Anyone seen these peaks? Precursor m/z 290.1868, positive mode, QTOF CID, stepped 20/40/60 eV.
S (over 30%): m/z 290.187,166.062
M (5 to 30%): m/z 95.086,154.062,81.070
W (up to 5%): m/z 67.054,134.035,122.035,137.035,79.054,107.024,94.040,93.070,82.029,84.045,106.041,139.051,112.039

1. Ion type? [M+H]+
2. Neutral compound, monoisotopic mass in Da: 289.1790
3. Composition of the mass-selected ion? C16H24N3O2+
4. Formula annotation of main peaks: 166.062 C7H8N3O2+, 154.062 C6H8N3O2+, 95.086 C7H11+
5. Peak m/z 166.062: C7H8N3O2+
6. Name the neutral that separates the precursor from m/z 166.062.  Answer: C9H16
7. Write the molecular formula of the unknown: C16H23N3O2
8. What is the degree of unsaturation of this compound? 7
9. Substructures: ester; methoxy; aniline nitrogen; pyrrolidine; pyrimidine
10. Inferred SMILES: C1CCCC(C2CCCN2c2ncc(C(=O)OC)cn2)C1
